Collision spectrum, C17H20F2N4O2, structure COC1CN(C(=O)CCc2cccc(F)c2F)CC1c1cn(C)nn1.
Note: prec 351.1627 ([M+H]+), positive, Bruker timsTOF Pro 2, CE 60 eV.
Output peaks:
s (over 30%): 108.0688 [C6H8N2+],141.0520 [C8H7F2+],101.0392,107.0610,94.0657,80.0503,121.0457,82.0659 [C5H8N+]
CCS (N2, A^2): 167.3
